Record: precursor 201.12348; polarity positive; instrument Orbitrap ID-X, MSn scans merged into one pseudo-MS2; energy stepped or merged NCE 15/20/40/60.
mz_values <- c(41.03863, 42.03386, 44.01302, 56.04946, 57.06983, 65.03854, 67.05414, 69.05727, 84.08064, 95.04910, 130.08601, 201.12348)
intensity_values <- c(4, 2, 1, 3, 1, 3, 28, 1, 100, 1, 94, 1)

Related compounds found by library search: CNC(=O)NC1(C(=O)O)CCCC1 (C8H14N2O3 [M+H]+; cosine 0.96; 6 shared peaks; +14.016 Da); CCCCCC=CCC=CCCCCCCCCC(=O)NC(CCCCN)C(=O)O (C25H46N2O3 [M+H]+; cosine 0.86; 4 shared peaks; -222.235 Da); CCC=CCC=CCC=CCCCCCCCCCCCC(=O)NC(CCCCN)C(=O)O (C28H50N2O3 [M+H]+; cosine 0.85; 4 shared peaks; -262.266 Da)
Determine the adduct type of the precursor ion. [M+H]+
Exact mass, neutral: 200.1161
Formula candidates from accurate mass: C9H16N2O3 (+0.6 ppm)
State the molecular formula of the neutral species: C9H16N2O3
Note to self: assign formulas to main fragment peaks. 130.08601 C6H12NO2+, 84.08064 C5H10N+, 67.05414 C5H7+, 41.03863 C3H5+
Contained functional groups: carboxylic acid; urea
Give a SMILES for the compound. CCNC(=O)NC1(C(=O)O)CCCC1
